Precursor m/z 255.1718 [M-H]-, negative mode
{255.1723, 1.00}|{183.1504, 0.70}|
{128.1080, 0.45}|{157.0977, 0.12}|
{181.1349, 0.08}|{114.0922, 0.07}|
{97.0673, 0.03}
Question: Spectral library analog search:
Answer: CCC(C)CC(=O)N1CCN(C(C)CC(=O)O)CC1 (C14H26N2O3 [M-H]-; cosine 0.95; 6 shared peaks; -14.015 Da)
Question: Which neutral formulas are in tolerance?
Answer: C13H24N2O3 (+1.5 ppm), C11H21FN6 (-8.2 ppm), C13H24F4 (-9.1 ppm)
Question: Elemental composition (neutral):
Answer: C13H24N2O3
Question: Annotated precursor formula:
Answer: C13H23N2O3-
Question: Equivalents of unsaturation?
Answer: 3
Question: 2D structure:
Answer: C(CC(=O)O)N1CCN(C(=O)CCC(C)C)CC1
Question: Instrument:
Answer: Bruker timsTOF Pro 2
Question: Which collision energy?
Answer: 20/40 eV combined
Question: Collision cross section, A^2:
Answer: 174.6
